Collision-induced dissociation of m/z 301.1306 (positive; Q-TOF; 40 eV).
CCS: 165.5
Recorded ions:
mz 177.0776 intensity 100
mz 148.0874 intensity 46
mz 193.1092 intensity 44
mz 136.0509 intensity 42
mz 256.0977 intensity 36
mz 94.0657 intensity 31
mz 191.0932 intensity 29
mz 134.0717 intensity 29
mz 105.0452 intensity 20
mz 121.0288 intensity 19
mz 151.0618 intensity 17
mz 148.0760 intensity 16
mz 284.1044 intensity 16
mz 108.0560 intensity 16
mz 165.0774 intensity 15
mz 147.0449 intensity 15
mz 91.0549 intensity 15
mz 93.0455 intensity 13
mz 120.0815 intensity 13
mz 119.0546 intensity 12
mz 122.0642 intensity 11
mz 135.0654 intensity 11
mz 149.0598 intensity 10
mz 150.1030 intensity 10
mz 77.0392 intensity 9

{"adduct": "[M+H]+", "neutral_mass": "300.1222", "precursor_ion": "C15H17N4O3+", "fragments": "193.1092 C9H13N4O+, 191.0932 C9H11N4O+, 177.0776 C8H9N4O+, 148.0874 C8H10N3+, 136.0509 C6H6N3O+, 134.0717 C7H8N3+, 121.0288 C7H5O2+, 105.0452 C6H5N2+", "formula": "C15H16N4O3", "rdbe": "10", "groups": "amide, aniline nitrogen, benzene ring", "smiles": "CN(CC1COc2ccccc2O1)c1ccc(C(N)=O)nn1"}
